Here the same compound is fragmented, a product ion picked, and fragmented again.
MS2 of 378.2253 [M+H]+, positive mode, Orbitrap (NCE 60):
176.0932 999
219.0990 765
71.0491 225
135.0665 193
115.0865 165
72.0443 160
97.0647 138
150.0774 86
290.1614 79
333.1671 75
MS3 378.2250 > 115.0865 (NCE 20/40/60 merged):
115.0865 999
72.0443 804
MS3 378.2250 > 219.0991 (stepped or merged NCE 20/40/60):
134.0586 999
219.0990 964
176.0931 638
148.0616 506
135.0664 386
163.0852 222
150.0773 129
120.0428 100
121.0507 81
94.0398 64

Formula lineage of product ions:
C17H28N7O3+ -(C12H17N5O2)-> C5H11N2O+
C17H28N7O3+ -(C8H17NO2)-> C9H11N6O+
Question: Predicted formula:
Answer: C17H27N7O3
Question: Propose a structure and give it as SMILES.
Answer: C1COC(C(O)Cn2cnc3c(N(C)CCNC(=O)N(C)C)ncnc32)C1
